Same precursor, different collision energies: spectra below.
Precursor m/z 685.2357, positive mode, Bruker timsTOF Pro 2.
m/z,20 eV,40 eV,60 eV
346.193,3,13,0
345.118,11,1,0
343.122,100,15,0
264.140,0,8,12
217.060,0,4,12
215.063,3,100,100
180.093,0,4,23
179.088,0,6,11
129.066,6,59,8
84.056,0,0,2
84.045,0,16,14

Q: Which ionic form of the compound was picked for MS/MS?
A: [2M+H]+
Q: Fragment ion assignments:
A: 264.140 C18H18NO+, 215.063 C14H12Cl+, 180.093 C14H12+, 129.066 C5H9N2O2+, 84.045 C4H6NO+
Q: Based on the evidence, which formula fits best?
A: C19H19ClN2O2
Q: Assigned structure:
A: O=C1CCC(C(=O)NC(Cc2ccc(Cl)cc2)c2ccccc2)N1
